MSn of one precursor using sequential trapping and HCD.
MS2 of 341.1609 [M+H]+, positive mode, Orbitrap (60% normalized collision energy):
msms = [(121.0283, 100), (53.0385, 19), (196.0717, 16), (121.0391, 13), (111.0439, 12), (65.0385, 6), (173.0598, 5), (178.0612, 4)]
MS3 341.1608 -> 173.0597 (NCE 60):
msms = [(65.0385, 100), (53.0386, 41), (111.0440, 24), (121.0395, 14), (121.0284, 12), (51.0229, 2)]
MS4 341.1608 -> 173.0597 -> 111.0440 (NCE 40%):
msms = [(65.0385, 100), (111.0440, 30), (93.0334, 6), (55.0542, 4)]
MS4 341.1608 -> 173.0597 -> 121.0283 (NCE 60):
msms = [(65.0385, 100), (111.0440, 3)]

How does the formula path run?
C18H21N4O3+ -(C7H12N4O)-> C11H9O2+ -(C4H4)-> C7H5O2+
{"formula": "C18H20N4O3", "smiles": "C#CCCOc1ccc(C(=O)Nc2c(C(N)=O)n[nH]c2C(C)C)cc1"}
